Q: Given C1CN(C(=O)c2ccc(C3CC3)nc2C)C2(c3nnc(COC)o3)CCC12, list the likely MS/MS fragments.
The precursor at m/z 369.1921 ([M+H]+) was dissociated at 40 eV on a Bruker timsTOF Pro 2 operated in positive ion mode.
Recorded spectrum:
105.0703:3 115.0546:2 117.0577:17 131.0736:2 132.0812:60 160.0761:100 254.1295:3 341.1610:4
